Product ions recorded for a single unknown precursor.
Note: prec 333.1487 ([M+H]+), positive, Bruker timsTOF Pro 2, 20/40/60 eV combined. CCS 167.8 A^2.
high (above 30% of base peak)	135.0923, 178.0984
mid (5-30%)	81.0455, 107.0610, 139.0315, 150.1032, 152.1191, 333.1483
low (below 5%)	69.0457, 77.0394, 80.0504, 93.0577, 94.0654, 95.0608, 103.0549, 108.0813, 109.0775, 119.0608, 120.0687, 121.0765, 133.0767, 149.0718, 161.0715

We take [M+H]+, so the intact neutral weighs 333.1487 - 1.0073 = 332.1414 Da.
Formula: C17H21ClN4O, +3.1 ppm, RDBE 9 (one of 58 candidates at 10 ppm).
Fragment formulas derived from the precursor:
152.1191 C8H14N3+, loss of C9H8ClNO
139.0315 C8H8Cl+, loss of C9H14N4O
135.0923 C8H11N2+, loss of C9H11ClN2O
107.0610 C6H7N2+, loss of C11H15ClN2O
81.0455 C4H5N2+, loss of C13H17ClN2O
Product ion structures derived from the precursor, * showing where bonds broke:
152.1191 *N1CCC(c2ccn[nH]2)CC1
139.0315 *Cc1cc(Cl)ccc1C
135.0923 *CCC(CC*)c1ccn[nH]1
81.0455 *C(*)c1ccn[nH]1
Verdict: Cc1ccc(Cl)cc1CNC(=O)N1CCC(c2ccn[nH]2)CC1 (formula C17H21ClN4O).
